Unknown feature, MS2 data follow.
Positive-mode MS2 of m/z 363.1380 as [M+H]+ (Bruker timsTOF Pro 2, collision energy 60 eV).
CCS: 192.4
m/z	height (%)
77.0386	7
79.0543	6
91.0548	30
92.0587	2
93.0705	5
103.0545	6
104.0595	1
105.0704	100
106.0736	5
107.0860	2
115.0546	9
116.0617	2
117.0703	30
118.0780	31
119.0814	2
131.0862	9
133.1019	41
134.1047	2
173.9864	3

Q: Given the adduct [M+H]+, what is the neutral mass? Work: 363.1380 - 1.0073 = 362.1307 Da.
Taking C18H22N2O4S from the 105 candidates at 10 ppm (+1.9 ppm error, RDBE 9).
Candidate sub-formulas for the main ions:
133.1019 C10H13+, loss of C8H10N2O4S
118.0780 C9H10+, loss of C9H13N2O4S
117.0703 C9H9+, loss of C9H14N2O4S
105.0704 C8H9+, loss of C10H14N2O4S
91.0548 C7H7+, loss of C11H16N2O4S; benzyl/tropylium
Parts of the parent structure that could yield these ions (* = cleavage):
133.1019 *Cc1ccc(C(C)C)cc1
118.0780 *c1ccc(C(C)C)cc1
117.0703 *c1ccc(C(C)C)cc1
91.0548 *Cc1ccc(*)cc1
Everything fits O=S(N)(=O)c1cc(C(=O)N(Cc2ccc(C(C)C)cc2)C2CC2)co1, a C18H22N2O4S molecule.
